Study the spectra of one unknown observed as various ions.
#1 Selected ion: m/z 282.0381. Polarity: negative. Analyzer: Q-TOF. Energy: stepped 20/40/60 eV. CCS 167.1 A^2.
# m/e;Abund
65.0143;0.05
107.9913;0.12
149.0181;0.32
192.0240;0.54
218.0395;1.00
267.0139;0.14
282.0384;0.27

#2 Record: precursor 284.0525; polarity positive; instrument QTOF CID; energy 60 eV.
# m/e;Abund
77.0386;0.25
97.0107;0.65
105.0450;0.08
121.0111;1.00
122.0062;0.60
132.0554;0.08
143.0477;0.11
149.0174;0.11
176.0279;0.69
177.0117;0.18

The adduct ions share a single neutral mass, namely 283.0454 from 282.0381 as [M-H]-, 283.0452 from 284.0525 as [M+H]+.
Q: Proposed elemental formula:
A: C11H13N3O2S2
Q: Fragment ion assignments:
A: from the [M-H]- precursor, 267.0139 C10H9N3O2S2-; 218.0395 C10H8N3OS-; 192.0240 C8H6N3OS-; 149.0181 C7H5N2S-; 65.0143 C3HN2-
Q: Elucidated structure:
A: CS(=O)CCNC(=O)c1cc(-c2cccs2)n[nH]1
Q: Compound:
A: N-(2-methanesulfinylethyl)-3-(thiophen-2-yl)-1H-pyrazole-5-carboxamide
